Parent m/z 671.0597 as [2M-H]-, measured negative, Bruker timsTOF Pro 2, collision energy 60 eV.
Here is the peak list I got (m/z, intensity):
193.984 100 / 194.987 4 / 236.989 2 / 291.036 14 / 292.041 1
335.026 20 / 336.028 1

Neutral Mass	336.0335
Formula	C15H13ClN2O3S
Precursor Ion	C30H25Cl2N4O6S2-
Fragments	193.984 C9H5ClNS-
Rdbe	10
Groups	carboxylic acid; amide; benzene ring; pyrrolidine; thiazole; aryl chloride
Smiles	O=C(O)C1CCN(C(=O)c2csc(-c3cccc(Cl)c3)n2)C1
